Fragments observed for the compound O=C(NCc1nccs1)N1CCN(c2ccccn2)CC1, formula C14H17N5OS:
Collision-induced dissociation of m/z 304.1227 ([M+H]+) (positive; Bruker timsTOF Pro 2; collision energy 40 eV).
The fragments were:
-----
[78.0342,7] C5H4N+
[98.0064,100] C4H4NS+
[119.0607,4] C7H7N2+
[121.0765,89] C7H9N2+
[132.0688,3] C8H8N2+
[141.0124,19] C5H5N2OS+
[147.0923,19] C9H11N2+
[148.0884,11] C8H10N3+
[164.1191,16] C9H14N3+
[190.0984,13] C10H12N3O+
-----
